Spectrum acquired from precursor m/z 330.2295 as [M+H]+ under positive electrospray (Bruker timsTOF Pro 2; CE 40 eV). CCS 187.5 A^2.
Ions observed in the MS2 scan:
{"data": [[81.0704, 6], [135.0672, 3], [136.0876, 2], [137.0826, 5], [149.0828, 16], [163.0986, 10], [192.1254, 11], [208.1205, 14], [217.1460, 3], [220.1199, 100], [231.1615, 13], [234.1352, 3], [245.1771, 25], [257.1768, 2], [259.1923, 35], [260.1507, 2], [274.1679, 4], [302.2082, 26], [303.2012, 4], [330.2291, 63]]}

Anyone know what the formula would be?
C18H27N5O
Canonical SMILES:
CC1CCN(c2cc(N3CCN(C)C(=O)C3)ncn2)CC12CCC2
